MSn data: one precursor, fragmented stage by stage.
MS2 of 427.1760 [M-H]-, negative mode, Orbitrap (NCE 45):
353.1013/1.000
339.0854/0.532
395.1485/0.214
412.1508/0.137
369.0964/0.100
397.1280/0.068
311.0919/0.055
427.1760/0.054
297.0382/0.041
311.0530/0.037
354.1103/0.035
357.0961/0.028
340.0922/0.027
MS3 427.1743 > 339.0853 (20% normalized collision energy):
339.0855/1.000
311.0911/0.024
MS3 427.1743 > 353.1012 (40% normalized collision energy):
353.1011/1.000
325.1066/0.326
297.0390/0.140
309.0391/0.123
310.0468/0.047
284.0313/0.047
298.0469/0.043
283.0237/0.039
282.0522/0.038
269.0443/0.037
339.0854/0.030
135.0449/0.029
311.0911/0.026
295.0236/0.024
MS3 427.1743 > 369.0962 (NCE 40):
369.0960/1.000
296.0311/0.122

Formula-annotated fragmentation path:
C24H27O7- -(C5H12O)-> C19H15O6-
C24H27O7- -(C4H10O)-> C20H17O6-
C24H27O7- -(C4H10)-> C20H17O7-
{"formula": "C24H28O7", "smiles": "COc1c(O)cc2oc3cc(O)c(CC=C(C)C)c(O)c3c(=O)c2c1CCC(C)(C)O", "name": "Garcinone d"}
